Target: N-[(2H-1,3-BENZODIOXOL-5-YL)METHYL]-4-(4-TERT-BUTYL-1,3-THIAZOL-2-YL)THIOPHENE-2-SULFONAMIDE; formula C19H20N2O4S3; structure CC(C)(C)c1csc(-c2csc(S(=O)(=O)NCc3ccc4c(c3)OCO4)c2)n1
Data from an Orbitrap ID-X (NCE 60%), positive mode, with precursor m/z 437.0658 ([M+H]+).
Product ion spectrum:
#mz|relative abundance|Annotation
79.0542|0.035|C6H7+
95.0491|0.024|C6H7O+
123.0440|0.048|C7H7O2+
135.0441|1.000|C8H7O2+
166.0688|0.026|
208.0251|0.047|C10H10NS2+
209.0329|0.032|C10H11NS2+
222.0409|0.136|C11H12NS2+
223.0487|0.098|
224.0565|0.088|C11H14NS2+
240.0516|0.027|
303.0294|0.153|
